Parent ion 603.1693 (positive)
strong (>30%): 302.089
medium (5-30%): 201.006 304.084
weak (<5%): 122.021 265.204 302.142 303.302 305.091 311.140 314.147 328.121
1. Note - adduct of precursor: [2M+H]+
2. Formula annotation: C13H19NO3S2
3. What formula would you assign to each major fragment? 302.089 C13H20NO3S2+
4. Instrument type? Bruker timsTOF Pro 2
5. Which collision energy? 20/40/60 eV combined
6. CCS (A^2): 229.3
